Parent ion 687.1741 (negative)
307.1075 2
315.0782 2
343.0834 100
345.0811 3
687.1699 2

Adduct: [2M-H]-
Neutral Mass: 344.0901
Formula: C14H13ClN8O
Fragments: 343.0834 C14H12ClN8O-
Rdbe: 12
Instrument: Bruker timsTOF Pro 2
Collision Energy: 20 eV
Ccs: 243.5
